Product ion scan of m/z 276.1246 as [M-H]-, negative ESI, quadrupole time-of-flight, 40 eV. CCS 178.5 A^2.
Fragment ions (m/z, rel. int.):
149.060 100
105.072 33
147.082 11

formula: C15H19NO4
groups: carboxylic acid, amide, benzene ring, morpholine
smiles: Cc1cc(C)cc(C(=O)N2CCOC(CC(=O)O)C2)c1
